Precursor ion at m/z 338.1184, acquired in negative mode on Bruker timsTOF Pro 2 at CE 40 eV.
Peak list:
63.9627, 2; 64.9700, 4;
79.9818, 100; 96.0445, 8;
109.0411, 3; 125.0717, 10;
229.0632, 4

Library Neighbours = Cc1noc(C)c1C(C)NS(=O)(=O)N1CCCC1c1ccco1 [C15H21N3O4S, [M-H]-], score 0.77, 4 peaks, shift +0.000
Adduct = [M-H]-
Neutral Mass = 339.1253
Candidate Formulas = C15H21N3O4S (+1.2 ppm), C13H23FNO6P (+2.9 ppm), C13H26NO5PS (-3.7 ppm), C14H24F2NO2PS (+6.9 ppm); 58 CHNOPSFCl formulas within 10 ppm
Formula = C15H21N3O4S
Precursor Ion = C15H20N3O4S-
Fragments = 125.0717 C6H9N2O-; 96.0445 C5H6NO-; 79.9818 H2NO2S-; 64.9700 HO2S-
Rdbe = 7
Smiles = Cc1ccc(C2CCCN2S(=O)(=O)NCc2c(C)noc2C)o1
Name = N-[(3,5-dimethyl-1,2-oxazol-4-yl)methyl]-2-(5-methylfuran-2-yl)pyrrolidine-1-sulfonamide
